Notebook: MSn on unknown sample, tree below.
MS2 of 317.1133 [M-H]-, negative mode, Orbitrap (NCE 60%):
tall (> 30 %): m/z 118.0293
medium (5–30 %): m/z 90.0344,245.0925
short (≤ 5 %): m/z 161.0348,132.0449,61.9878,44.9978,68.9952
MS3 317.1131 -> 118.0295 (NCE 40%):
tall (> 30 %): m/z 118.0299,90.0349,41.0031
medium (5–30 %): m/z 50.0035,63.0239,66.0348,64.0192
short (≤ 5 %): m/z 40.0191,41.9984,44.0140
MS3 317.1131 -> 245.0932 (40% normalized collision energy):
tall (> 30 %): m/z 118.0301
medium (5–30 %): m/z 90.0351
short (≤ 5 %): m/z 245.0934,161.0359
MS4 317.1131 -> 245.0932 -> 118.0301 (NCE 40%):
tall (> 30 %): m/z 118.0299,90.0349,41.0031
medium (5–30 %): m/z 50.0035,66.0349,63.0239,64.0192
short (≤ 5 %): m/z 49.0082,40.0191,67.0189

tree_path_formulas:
C16H17N2O5- -(C9H13NO4)-> C7H4NO-
C16H17N2O5- -(C3H4O2)-> C13H13N2O3- -(C6H9NO2)-> C7H4NO-
Question: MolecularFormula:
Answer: C16H18N2O5
Question: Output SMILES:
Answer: O=C(O)CCN(C(=O)c1nccc2occc12)C1CCOCC1
